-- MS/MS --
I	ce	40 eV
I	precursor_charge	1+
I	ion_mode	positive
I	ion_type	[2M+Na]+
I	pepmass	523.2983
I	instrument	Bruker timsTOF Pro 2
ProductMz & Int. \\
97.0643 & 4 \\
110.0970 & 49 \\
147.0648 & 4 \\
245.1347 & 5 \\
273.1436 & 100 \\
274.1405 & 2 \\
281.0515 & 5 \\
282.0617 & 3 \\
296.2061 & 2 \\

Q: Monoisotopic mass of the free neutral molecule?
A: 250.1542
Q: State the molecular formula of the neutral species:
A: C11H18N6O
Q: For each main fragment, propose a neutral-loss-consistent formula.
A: 273.1436 C11H18N6NaO+; 110.0970 C7H12N+; 97.0643 C6H9O+
Q: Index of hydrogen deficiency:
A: 6
Q: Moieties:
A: alcohol
Q: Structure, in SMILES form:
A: CCCN(CC(C)(C)O)c1ccc2nnnn2n1
